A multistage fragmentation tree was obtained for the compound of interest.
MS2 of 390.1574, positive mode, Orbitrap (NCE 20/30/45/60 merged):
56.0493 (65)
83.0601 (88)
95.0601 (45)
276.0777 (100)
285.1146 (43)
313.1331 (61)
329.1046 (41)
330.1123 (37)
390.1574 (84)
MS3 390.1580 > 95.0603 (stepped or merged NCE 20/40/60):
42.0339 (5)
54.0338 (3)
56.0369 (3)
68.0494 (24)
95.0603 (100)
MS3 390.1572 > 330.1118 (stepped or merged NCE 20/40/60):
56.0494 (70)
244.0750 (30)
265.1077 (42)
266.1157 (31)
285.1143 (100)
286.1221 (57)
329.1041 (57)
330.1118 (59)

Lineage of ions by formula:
C18H21FN5O4+ -(C13H14FN3O4)-> C5H7N2+
- How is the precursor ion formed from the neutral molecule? [M+H]+
- Proposed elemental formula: C18H20FN5O4
- What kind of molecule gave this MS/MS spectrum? Naphthyridines
- Structure, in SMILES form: CON=C1CN(c2nc3c(cc2F)c(=O)c(C(=O)O)cn3C2CC2)CC1CN
- Can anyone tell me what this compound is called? Gemifloxacin
